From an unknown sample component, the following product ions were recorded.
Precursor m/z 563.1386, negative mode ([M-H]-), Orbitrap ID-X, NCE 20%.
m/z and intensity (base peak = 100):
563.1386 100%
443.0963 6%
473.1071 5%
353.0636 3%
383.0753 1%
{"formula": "C26H28O14", "smiles": "O=c1cc(-c2ccc(O)cc2)oc2c(C3OCC(O)C(O)C3O)c(O)c(C3OC(CO)C(O)C(O)C3O)c(O)c12", "name": "Schaftoside"}
